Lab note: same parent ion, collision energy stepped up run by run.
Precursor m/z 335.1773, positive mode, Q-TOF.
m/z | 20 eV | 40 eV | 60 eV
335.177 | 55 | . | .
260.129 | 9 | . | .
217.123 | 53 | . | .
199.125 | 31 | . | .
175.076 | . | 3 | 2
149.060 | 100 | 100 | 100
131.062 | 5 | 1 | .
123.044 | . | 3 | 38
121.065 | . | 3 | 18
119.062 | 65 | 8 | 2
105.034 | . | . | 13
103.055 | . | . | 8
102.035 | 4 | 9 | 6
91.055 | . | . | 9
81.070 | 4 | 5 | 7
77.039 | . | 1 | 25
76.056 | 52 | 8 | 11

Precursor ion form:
[M+H]+
Assign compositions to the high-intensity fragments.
217.123 C14H17O2+; 199.125 C10H16FN2O+; 149.060 C9H9O2+; 123.044 C7H7O2+; 121.065 C8H9O+; 119.062 C4H8FN2O+; 105.034 C7H5O+; 77.039 C6H5+
Molecular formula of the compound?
C18H23FN2O3
Tentative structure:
C1COc2ccc(C3(CNC(=O)N4CC(F)C4)CCCC3)cc2O1
